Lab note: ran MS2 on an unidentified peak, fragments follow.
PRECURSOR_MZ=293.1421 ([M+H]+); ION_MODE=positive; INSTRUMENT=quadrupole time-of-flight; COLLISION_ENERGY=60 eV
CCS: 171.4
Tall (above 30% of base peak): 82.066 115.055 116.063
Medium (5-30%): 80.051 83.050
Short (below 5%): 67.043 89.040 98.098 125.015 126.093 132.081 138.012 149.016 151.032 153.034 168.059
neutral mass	292.1342
precursor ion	C16H22ClN2O+
fragments	168.059 C9H11ClN+; 149.016 C9H6Cl+; 116.063 C9H8+; 115.055 C9H7+; 89.040 C7H5+; 83.050 C5H7O+; 82.066 C5H8N+; 80.051 C5H6N+
formula	C16H21ClN2O
rdbe	7
groups	amide, secondary amine, benzene ring, piperidine, aryl chloride
smiles	O=C(CC1CCNCC1)NC1(c2ccc(Cl)cc2)CC1
